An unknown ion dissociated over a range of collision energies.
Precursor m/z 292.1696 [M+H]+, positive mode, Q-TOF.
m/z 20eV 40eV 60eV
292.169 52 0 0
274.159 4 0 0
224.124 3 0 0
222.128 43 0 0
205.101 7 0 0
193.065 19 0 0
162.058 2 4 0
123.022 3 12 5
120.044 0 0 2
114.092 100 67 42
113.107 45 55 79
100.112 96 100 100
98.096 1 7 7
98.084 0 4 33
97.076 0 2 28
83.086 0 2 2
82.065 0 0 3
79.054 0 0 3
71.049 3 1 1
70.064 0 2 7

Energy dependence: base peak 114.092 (C6H12NO+) at low CE -> 100.112 (C6H14N+) at high CE.
- Identify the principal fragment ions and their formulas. 222.128 C8H20N3O2S+, 193.065 C6H13N2O3S+, 123.022 C2H7N2O2S+, 114.092 C6H12NO+, 113.107 C6H13N2+, 100.112 C6H14N+, 98.084 C5H10N2+, 97.076 C5H9N2+
- Proposed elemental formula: C12H25N3O3S
- Deduced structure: CC(C)C(=O)NCCNS(=O)(=O)N1CCCCCC1
